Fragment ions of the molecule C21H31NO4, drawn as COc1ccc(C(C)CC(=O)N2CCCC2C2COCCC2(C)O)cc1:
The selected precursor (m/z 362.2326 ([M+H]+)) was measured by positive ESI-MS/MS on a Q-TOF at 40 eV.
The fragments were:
Strong: 70.066 [C4H8N+],135.081 [C9H11O+]
Medium: 105.071 [C8H9+],138.128 [C9H16N+],150.128 [C10H16N+],168.139 [C10H18NO+]
Weak: 133.102 [C10H13+],148.112 [C10H14N+],314.211 [C20H28NO2+]
Ion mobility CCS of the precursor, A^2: 181.2
